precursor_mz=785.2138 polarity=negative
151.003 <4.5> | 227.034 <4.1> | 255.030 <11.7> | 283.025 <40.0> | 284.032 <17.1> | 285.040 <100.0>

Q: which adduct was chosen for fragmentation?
[M+HCOO]-
What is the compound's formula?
C33H40O19
Note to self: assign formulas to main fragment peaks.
285.040 C15H9O6-; 284.032 C15H8O6-; 283.025 C15H7O6-; 255.030 C14H7O5-; 151.003 C7H3O4-
Signature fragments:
151.003 = flavonoid A-ring RDA ion (1,3A-)
How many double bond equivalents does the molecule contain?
14
Where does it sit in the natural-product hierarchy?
Shikimates and Phenylpropanoids / Flavonoids
Propose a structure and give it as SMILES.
CC1OC(Oc2c(-c3ccc(O)cc3)oc3cc(OC4OC(C)C(O)C(O)C4OC4OC(CO)C(O)C(O)C4O)cc(O)c3c2=O)C(O)C(O)C1O
Putative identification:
Grosvenorine
Most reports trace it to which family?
Crassulaceae
Instrument:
Orbitrap ID-X
Energy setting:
NCE 60
